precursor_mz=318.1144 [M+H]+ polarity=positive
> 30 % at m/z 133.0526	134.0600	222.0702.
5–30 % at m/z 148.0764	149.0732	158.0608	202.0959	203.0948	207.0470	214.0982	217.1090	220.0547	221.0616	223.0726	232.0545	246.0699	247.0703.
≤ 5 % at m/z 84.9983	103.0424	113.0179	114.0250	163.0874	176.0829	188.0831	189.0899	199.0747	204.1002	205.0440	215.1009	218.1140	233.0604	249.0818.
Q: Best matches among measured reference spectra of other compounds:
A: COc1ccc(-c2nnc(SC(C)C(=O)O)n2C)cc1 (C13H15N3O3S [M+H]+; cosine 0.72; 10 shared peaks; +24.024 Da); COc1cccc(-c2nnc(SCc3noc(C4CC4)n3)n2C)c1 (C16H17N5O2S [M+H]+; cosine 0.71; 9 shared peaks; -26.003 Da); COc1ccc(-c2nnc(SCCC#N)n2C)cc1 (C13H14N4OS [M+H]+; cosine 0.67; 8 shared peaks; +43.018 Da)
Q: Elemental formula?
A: C13H15N7OS
Q: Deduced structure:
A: COc1ccc(-c2nnc(SCc3nnn(C)n3)n2C)cc1
Q: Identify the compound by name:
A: 5-({[5-(4-methoxyphenyl)-4-methyl-4H-1,2,4-triazol-3-yl]sulfanyl}methyl)-2-methyl-2H-1,2,3,4-tetrazole
Q: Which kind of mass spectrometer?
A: Bruker timsTOF Pro 2
Q: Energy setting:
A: 40 eV
